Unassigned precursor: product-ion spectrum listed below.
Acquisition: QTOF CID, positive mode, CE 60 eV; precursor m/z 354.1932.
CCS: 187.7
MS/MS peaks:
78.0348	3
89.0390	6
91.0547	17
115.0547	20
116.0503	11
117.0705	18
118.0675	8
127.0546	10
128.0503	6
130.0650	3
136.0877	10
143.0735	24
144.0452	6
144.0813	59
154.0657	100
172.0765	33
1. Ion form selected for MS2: [M+H]+
2. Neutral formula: C19H23N5O2
3. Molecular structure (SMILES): CCn1c(C(=O)NCC2CCOC2c2nnc(C)[nH]2)cc2ccccc21
